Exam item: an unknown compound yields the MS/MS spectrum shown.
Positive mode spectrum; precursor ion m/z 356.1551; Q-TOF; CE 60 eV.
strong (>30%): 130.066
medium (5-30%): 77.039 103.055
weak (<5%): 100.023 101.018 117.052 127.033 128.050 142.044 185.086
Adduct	[M+H]+
Neutral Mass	355.1467
Precursor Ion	C18H22N5OS+
Fragments	142.044 C5H8N3S+; 130.066 C9H8N+; 128.050 C9H6N+; 77.039 C6H5+
Diagnostic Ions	77.039 = phenyl
Formula	C18H21N5OS
Rdbe	11
Groups	amide; aniline nitrogen; benzene ring; indole; piperazine
Smiles	Cc1nsc(N2CCN(C(=O)CCn3ccc4ccccc43)CC2)n1
